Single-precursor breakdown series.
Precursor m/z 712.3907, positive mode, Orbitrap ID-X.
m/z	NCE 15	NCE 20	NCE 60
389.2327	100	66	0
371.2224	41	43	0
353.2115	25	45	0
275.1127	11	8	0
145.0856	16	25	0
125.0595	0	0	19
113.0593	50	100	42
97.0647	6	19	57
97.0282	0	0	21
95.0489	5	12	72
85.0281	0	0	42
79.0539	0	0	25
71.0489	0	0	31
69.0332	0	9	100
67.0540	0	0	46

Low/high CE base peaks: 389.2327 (C23H33O5+) / 69.0332 (C4H5O+).
Adduct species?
[M+NH4]+
Formula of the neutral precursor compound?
C36H54O13
Which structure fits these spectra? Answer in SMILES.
COC1CC(OC2CCC3(C=O)C(CCC4C3CCC3(C)C(C5=CC(=O)OC5)CCC43O)C2)OC(C)C1OC1OC(CO)C(O)C(O)C1O
What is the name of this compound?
Boivinide c
Which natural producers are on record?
Strophanthus boivinii
